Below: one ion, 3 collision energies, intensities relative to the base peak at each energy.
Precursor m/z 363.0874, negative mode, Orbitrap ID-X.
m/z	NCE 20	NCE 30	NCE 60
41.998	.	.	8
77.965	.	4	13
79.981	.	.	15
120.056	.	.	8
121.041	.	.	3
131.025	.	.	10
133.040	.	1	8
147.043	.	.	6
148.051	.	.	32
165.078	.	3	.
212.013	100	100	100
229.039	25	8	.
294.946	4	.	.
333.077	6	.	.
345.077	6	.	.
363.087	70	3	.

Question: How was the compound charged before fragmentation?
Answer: [M-H]-
Question: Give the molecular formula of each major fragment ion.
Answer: 229.039 C7H9N4O3S-; 212.013 C7H6N3O3S-; 148.051 C7H6N3O-; 79.981 H2NO2S-; 77.965 NO2S-
Question: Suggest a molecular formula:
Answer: C14H16N6O4S
Question: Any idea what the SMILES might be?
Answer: O=c1[nH]c2ccc(S(=O)(=O)NCc3nc(C4CCCO4)n[nH]3)cc2[nH]1
